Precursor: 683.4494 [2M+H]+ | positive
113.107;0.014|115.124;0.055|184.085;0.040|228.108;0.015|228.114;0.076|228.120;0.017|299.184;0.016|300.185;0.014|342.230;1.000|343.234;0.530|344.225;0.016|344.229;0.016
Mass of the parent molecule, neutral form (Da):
341.2216
Molecular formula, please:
C19H27N5O
What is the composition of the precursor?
C38H55N10O2+
Connectivity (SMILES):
CCN1CCN(C(=O)CC2CCN(c3ccc(C#N)nc3)CC2)CC1
State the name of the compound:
5-{4-[2-(4-ethylpiperazin-1-yl)-2-oxoethyl]piperidin-1-yl}pyridine-2-carbonitrile
Instrument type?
Bruker timsTOF Pro 2
CE:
20/40/60 eV combined
